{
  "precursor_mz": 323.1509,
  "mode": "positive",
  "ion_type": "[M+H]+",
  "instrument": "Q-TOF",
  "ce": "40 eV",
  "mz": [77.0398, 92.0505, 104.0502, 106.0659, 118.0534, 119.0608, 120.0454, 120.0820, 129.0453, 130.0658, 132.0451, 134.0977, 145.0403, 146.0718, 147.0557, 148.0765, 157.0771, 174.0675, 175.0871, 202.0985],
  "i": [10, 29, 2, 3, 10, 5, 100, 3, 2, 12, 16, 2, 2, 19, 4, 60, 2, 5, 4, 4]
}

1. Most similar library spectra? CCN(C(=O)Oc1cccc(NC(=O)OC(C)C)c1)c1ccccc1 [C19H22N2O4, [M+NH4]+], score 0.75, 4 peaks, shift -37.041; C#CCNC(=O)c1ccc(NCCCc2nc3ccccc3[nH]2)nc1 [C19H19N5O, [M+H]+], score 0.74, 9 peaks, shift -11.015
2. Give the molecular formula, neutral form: C18H18N4O2
3. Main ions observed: 148.0765 C9H10NO+; 146.0718 C8H8N3+; 132.0451 C8H6NO+; 120.0454 C7H6NO+; 92.0505 C6H6N+
4. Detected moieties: amide; lactam; benzene ring
5. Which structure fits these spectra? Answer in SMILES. CCN(C(=O)C1=NN(c2ccccc2)C(=O)CN1)c1ccccc1
